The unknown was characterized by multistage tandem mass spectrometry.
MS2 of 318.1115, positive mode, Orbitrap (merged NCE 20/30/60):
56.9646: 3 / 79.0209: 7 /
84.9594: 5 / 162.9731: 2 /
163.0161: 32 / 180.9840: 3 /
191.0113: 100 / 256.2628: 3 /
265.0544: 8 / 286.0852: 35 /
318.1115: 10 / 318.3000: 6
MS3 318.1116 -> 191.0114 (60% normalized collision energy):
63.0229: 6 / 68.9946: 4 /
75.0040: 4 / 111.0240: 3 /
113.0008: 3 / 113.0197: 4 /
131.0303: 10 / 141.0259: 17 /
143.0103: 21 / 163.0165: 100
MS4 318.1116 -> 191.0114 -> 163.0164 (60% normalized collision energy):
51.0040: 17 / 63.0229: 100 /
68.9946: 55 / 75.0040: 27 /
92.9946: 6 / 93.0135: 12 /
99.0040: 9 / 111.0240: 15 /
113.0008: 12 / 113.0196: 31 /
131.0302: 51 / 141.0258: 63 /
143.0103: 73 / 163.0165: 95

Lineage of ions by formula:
C15H16F4NO2+ -(C7H13NO)-> C8H3F4O+ -(CO)-> C7H3F4+
ADDUCT	[M+H-H2O]+
FORMULA	C15H17F4NO3
SMILES	c1(C(F)(F)F)ccc(F)c(C(=O)N2CCC(O)(COC)CC2)c1
